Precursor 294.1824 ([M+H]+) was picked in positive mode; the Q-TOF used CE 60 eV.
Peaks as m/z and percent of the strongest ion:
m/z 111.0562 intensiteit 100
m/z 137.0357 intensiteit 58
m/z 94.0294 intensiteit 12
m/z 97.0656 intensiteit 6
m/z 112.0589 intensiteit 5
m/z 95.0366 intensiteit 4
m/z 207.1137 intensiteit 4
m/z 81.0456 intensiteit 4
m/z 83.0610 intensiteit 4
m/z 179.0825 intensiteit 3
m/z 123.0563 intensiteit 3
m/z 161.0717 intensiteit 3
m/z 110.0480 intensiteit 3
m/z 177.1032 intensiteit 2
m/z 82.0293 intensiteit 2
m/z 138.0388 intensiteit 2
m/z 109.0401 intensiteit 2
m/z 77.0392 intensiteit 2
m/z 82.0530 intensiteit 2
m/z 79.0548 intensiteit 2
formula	C15H23N3O3
smiles	CCCOc1cncc(NC(=O)C(N)C2CCOCC2)c1
name	2-amino-2-(oxan-4-yl)-N-(5-propoxypyridin-3-yl)acetamide
